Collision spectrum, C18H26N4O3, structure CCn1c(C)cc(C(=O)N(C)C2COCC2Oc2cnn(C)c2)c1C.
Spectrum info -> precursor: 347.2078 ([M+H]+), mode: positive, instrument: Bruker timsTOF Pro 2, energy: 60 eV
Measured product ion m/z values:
<masses>67.055 77.039 79.054 81.069 93.057 94.065 99.056 107.074 122.060 122.095 150.092</masses>
<heights>4 2 8 5 2 18 2 6 56 4 100</heights>
Collision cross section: 183.0
